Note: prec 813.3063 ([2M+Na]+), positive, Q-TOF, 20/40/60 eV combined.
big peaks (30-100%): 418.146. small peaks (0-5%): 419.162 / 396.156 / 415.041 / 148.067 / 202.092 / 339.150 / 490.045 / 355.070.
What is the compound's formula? C18H20F3N5O2. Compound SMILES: O=C(NCc1nnc2ccc(C(F)(F)F)cn12)C1CC(=O)N(C2CCCC2)C1.
